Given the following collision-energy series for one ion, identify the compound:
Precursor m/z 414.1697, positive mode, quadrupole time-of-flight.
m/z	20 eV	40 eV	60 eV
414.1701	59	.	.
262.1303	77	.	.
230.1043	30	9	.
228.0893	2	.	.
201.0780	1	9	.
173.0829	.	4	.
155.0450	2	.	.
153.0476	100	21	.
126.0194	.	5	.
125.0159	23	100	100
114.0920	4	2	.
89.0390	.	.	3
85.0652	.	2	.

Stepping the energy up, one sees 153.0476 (C9H10Cl+) lose its lead to 125.0159 (C7H6Cl+).
Question: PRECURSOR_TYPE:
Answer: [M+H]+
Question: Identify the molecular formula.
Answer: C21H24ClN5O2
Question: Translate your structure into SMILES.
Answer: CCC(c1ccc(Cl)cc1)N1CCC(OC)(c2nc(-c3cnccn3)no2)CC1
